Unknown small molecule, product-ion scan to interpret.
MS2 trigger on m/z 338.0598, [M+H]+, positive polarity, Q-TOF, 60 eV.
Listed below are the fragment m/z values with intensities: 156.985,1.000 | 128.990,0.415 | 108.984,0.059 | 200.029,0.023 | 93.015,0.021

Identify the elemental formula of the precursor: C16H14ClFNO4+. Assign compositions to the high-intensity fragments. 156.985 C7H3ClFO+, 128.990 C6H3ClF+, 108.984 C6H2Cl+. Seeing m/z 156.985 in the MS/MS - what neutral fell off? C9H11NO3. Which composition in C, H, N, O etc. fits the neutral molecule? C16H13ClFNO4. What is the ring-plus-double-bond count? 10. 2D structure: O=C(NCCOc1ccc2c(c1)OCO2)c1ccc(F)cc1Cl.
